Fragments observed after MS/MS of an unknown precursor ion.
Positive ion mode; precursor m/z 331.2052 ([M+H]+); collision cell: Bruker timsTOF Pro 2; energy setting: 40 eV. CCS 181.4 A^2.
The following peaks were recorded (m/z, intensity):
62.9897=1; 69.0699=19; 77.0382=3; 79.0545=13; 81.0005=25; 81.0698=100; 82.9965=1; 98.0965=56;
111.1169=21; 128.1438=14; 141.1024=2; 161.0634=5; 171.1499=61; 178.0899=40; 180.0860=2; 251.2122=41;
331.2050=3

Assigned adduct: [M+H]+. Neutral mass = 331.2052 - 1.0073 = 330.1979 Da.
Formula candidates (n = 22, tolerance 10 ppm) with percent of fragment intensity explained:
C14H24F2N6O -0.1 ppm, 99%
C16H30N2O3S +0.6 ppm, 99%
C16H27FN2O4 +7.4 ppm, 88%
Spectrum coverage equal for C16H30N2O3S and C14H24F2N6O. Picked C16H30N2O3S, +0.6 ppm, RDBE 3.
Subformula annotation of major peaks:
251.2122 C15H27N2O+, loss of CH4O2S
178.0899 C7H16NO2S+, loss of C9H15NO
171.1499 C9H19N2O+, loss of C7H12O2S
98.0965 C6H12N+, loss of C10H19NO3S
81.0698 C6H9+, loss of C10H22N2O3S
Substructure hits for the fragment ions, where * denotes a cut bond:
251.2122 *C1CCCC(NC(=O)NCC2CCCCC2C)C1
178.0899 *NC1CCCC(S(C)(=O)=O)C1
171.1499 *NC(=O)NCC1CCCCC1C
98.0965 *NC1CCCC(*)C1
With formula C16H30N2O3S, the structure that explains the spectrum is C1CC(NC(=O)NCC2CCCCC2C)CC(S(C)(=O)=O)C1.
